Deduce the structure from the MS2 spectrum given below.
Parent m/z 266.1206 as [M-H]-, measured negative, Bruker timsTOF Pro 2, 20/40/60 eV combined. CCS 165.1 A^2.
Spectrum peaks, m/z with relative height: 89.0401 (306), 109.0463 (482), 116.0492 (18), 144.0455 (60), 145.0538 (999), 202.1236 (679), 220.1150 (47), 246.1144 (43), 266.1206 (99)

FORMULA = C14H18FNO3
SMILES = CCC(C)N(CC(=O)O)C(=O)c1ccc(C)cc1F
NAME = 2-[N-(butan-2-yl)-1-(2-fluoro-4-methylphenyl)formamido]acetic acid
